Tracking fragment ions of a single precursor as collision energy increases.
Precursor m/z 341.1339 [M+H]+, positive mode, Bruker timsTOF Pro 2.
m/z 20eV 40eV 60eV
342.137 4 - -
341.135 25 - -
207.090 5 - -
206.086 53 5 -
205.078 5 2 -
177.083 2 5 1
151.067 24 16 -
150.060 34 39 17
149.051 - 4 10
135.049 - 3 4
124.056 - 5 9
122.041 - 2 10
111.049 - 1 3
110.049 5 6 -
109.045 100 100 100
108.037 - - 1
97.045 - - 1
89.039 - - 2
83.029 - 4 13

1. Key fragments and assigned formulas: 151.067 C8H8FN2+, 109.045 C7H6F+
2. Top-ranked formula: C16H21FN2O3S
3. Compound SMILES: CC(C)CCS(=O)(=O)C(C)c1nc(Cc2ccc(F)cc2)no1
